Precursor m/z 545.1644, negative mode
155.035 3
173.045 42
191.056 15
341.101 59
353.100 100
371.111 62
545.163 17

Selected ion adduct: [M-H]-
Formulas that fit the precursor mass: C17H30ClF6N6O3P (+1.3 ppm), C14H32Cl2F3N10O3P (-1.6 ppm), C27H30O12 (-3.8 ppm); 298 CHNOPSFCl formulas within 5 ppm
Identify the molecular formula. C27H30O12
What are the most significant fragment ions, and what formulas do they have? 371.111 C20H19O7-; 341.101 C19H17O6-; 191.056 C7H11O6-; 173.045 C7H9O5-; 155.035 C7H7O4-
What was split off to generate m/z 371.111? C7H10O5
Deduced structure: COc1cc(C2Oc3c(OC)cc(C=CC(=O)OC4CC(O)(C(=O)O)CC(O)C4O)cc3C2CO)ccc1O
Which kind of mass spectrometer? Orbitrap ID-X
Which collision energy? 20% (normalized)
